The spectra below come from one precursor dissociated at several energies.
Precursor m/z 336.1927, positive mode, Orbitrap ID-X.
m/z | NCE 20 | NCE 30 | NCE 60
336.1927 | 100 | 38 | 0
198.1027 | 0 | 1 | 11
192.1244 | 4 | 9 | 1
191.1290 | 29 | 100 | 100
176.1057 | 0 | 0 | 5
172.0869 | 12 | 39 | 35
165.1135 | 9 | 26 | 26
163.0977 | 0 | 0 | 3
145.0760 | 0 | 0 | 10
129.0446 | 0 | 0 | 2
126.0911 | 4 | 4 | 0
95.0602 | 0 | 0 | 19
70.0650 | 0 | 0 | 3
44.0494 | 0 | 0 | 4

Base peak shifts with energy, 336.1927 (C18H22N7+) first, then 191.1290 (C10H15N4+) at the top of the ramp.
Name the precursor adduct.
[M+H]+
What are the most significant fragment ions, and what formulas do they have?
198.1027 C12H12N3+; 191.1290 C10H15N4+; 172.0869 C10H10N3+; 165.1135 C8H13N4+
Predicted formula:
C18H21N7
Elucidated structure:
CN(C)c1cc(N2CCN(c3ncnc4ccccc34)CC2)ncn1
